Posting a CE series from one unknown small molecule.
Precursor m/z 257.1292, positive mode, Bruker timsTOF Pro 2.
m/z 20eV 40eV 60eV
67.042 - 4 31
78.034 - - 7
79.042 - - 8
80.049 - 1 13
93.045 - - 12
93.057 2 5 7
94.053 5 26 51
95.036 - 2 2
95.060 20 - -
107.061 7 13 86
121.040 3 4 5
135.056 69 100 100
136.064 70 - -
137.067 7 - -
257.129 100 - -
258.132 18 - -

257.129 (C15H17N2O2+) rules the low-energy spectrum, and 135.056 (C7H7N2O+) rules the high-energy one.
Which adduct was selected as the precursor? [M+H]+. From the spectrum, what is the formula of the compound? C15H16N2O2. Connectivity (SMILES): c1cc(C)cc(C)c1OCC(=O)Nc1cccnc1. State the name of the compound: 2-(2,4-dimethylphenoxy)-N-(pyridin-3-yl)acetamide.
